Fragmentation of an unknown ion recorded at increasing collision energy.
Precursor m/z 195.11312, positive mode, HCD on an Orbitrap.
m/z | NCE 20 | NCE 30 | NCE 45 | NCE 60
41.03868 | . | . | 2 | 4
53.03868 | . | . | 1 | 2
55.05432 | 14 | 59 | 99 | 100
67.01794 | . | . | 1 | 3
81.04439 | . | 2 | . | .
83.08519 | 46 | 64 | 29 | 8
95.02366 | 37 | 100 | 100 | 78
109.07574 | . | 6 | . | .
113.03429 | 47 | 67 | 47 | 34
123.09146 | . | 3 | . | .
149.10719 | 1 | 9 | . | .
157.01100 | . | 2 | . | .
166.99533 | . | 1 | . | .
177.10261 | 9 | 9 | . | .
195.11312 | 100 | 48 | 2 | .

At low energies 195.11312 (C10H15N2O2+) dominates the spectrum; 55.05432 (C4H7+) does so at high energies.
Q: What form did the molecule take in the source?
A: [M+H]+
Q: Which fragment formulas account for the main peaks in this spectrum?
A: 113.03429 C4H5N2O2+, 95.02366 C4H3N2O+, 83.08519 C6H11+, 55.05432 C4H7+
Q: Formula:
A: C10H14N2O2
Q: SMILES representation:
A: O=C(O)c1ccn(C2CCCCC2)n1
